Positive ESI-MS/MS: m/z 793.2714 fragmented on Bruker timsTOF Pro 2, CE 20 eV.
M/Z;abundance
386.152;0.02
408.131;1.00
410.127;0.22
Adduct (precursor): [2M+Na]+. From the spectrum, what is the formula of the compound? C17H24ClN3O5.
